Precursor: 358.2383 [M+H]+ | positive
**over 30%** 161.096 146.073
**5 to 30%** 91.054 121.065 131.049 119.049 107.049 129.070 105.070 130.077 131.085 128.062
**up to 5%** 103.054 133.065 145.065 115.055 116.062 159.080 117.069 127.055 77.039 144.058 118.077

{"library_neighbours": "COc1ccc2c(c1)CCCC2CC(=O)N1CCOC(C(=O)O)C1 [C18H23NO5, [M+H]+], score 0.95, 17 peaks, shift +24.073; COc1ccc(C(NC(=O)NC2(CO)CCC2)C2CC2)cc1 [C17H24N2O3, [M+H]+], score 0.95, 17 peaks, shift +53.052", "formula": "C22H31NO3", "rdbe": "8", "smiles": "O=C(CC1CCCc2cc(OC)ccc21)N1CCC2(CC(OCC)C2)C1", "instrument": "Bruker timsTOF Pro 2", "collision_energy": "60 eV", "ccs": "192.9"}
